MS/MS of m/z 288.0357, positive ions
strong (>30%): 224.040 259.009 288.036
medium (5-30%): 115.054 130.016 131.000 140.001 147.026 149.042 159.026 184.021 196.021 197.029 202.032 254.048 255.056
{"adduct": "[M+H-H2O]+", "candidate_formulas": "C14H12ClN3OS (+0.1 ppm), C13H14Cl2FNO2 (+1.4 ppm), C9H9F2N5O3S (-1.4 ppm); 28 CHNOPSFCl formulas within 5 ppm", "formula": "C14H12ClN3OS", "fragments": "159.026 C10H7S+, 149.042 C9H9S+, 147.026 C9H7S+, 140.001 C5H3ClN3+, 130.016 C4H5ClN3+", "groups": "alcohol, benzene ring, thiophene, pyrimidine, aryl chloride", "smiles": "OC(CNc1ncc(Cl)cn1)c1csc2ccccc12", "instrument": "Orbitrap ID-X, MSn scans merged into one pseudo-MS2", "collision_energy": "NCE 20/40/45/60 merged"}
